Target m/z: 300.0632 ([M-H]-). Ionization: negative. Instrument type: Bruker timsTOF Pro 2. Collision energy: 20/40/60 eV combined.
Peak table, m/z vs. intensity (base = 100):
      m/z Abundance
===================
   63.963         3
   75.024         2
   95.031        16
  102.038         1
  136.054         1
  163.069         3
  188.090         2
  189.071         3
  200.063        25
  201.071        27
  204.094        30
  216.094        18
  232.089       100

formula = C12H13F2N3O2S
smiles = Cc1n[nH]c(C)c1NS(=O)(=O)Cc1c(F)cccc1F
name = 1-(2,6-difluorophenyl)-N-(3,5-dimethyl-1H-pyrazol-4-yl)methanesulfonamide
